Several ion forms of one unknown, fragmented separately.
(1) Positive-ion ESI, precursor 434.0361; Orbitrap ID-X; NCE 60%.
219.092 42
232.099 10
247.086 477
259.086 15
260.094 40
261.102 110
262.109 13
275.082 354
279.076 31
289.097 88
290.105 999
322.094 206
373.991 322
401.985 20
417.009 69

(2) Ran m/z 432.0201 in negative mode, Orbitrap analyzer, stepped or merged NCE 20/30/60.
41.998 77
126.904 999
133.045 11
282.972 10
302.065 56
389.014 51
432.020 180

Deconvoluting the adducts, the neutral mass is 433.0288 from 434.0361 as [M+H]+; 433.0274 from 432.0201 as [M-H]-.
Q: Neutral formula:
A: C18H16IN3O2
Q: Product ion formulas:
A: from the [M+H]+ precursor, 373.991 C16H11IN2O+, 290.105 C18H14N2O2+, 289.097 C18H13N2O2+, 275.082 C17H11N2O2+, 261.102 C17H13N2O+
Q: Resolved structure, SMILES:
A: COc1cccc(Nc2c(C(N)=O)cnc3c(C)cc(I)cc23)c1
Q: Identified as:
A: 6-iodo-4-(3-methoxyphenylamino)-8-methylquinoline-3-carboxamide
